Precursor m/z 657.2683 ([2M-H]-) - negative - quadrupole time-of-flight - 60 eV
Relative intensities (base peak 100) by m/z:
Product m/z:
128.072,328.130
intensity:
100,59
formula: C17H19N3O4
smiles: O=C(O)C1CCN(C(=O)CCc2nc(-c3ccccc3)no2)CC1
